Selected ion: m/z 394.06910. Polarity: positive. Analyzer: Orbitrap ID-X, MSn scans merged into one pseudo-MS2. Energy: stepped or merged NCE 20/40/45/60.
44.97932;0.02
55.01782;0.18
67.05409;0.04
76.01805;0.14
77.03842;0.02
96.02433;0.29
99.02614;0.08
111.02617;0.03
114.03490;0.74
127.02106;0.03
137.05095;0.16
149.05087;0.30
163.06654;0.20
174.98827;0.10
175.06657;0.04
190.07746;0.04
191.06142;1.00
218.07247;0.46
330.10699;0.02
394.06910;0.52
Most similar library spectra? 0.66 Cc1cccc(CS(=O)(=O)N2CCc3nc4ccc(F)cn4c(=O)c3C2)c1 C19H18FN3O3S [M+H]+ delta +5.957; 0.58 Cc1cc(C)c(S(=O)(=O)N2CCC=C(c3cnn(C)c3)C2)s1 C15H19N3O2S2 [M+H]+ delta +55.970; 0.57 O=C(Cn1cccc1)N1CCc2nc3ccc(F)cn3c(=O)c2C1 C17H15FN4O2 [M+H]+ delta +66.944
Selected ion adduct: [M+H]+
Formula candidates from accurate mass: C17H16FN3O3S2 (+0.3 ppm), C20H12F5NS (+1.9 ppm), C20H15N3O2S2 (+3.2 ppm), C12H11F4N7O2S (-3.3 ppm); 95 CHNOPSFCl formulas within 5 ppm
Empirical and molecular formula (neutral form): C17H16FN3O3S2
Structure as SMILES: CCc1ccc(S(=O)(=O)N2CCc3nc4ccc(F)cn4c(=O)c3C2)s1
